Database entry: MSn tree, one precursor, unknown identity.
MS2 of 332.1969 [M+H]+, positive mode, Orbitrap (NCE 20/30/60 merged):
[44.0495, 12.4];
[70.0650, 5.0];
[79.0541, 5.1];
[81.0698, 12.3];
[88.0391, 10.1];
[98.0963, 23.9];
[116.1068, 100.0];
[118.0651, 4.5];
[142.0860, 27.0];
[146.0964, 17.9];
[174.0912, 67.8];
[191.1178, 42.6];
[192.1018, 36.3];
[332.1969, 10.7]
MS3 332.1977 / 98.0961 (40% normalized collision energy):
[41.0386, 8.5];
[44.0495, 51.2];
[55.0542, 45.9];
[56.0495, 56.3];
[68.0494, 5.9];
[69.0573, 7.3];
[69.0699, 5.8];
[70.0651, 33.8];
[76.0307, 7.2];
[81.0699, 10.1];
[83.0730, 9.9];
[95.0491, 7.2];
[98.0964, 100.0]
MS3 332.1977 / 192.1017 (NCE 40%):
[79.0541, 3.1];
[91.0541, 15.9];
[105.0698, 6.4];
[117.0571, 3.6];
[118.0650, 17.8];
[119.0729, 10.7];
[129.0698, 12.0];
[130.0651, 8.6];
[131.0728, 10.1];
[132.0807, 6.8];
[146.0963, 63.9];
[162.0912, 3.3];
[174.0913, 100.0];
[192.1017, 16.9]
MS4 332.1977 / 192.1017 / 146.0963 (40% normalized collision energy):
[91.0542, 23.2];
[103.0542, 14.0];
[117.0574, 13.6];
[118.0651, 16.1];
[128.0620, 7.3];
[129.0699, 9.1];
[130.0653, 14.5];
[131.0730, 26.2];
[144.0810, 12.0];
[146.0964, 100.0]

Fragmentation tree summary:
C18H26N3O3+, minus C12H14N2O3 gives C6H12N+
{"formula": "C18H25N3O3", "smiles": "O=C(NCc1cccc(N2CCCC2=O)c1)N1CCCC(CO)C1"}
